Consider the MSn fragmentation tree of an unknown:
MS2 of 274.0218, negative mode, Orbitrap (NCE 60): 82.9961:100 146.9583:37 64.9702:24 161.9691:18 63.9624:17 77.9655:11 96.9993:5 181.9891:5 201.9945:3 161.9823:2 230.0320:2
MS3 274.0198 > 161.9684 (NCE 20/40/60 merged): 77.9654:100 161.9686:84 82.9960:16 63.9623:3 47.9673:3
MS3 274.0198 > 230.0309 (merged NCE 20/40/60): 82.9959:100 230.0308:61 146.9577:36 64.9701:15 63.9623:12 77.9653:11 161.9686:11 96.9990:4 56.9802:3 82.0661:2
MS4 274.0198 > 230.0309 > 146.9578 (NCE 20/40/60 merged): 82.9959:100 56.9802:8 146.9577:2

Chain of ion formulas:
C10H12NO4S2- -(C6H8O2)-> C4H4NO2S2-
C10H12NO4S2- -(CO2)-> C9H12NO2S2- -(C5H9N)-> C4H3O2S2-
Question: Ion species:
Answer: [M-H]-
Question: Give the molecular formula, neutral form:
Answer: C10H13NO4S2
Question: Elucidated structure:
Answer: O=C(O)C1CCCN(S(=O)(=O)c2cccs2)C1
